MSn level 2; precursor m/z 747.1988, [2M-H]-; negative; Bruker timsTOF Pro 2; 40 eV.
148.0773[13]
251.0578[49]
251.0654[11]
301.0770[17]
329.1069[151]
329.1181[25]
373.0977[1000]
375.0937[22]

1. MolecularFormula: C19H19ClN2O4
2. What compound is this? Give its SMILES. CCN(CC(=O)NCc1ccc(Cl)cc1)C(=O)c1ccc(C(=O)O)cc1
